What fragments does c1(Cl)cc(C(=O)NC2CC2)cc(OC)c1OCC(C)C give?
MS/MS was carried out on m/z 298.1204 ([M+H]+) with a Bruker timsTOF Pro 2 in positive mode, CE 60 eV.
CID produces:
MAJOR (> 30 %): [65.0391	79.0180	85.9920	94.0417	99.0002	113.9873	129.0111 [C6H6ClO+]	141.9827]
MODERATE (5–30 %): [157.0058 [C7H6ClO2+]]
CCS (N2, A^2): 175.1
